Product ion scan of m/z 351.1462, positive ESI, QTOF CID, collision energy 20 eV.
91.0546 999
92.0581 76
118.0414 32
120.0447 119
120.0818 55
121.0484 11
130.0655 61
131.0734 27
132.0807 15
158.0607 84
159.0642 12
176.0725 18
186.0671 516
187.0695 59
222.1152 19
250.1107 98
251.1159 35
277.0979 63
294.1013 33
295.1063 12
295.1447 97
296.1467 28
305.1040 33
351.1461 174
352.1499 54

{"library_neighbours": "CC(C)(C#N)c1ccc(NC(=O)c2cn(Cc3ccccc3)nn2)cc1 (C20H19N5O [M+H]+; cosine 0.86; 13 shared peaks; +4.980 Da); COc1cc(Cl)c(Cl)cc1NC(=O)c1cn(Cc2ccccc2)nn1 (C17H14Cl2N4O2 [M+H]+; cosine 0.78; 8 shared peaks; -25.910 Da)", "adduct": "[M+H]+", "formula": "C19H18N4O3", "precursor_ion": "C19H19N4O3+", "fragments": "305.1040 C17H13N4O2+, 186.0671 C10H8N3O+, 120.0818 C8H10N+, 120.0447 C7H6NO+, 91.0546 C7H7+", "diagnostic_ions": "91.0546 = benzyl/tropylium", "smiles": "c1cc(NC(=O)c2cn(Cc3ccccc3)nn2)ccc1C(=O)OCC"}
